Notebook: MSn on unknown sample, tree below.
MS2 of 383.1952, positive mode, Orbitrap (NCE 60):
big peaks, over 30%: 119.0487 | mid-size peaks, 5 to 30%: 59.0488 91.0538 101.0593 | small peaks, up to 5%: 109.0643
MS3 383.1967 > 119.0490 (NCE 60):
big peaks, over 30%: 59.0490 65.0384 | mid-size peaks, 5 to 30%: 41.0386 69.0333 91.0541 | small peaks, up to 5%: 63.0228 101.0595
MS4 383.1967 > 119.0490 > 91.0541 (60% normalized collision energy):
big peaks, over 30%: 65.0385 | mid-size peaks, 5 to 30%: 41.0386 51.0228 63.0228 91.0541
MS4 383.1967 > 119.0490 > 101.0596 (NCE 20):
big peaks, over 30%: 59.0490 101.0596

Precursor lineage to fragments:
C22H27N2O4+ -(C14H20N2O3)-> C8H7O+ -(CO)-> C7H7+
What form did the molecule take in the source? [M+H]+. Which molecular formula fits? C22H26N2O4. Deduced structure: COC(=O)CCCNC(=O)C(Cc1ccccc1)NC(=O)c1ccc(C)cc1.
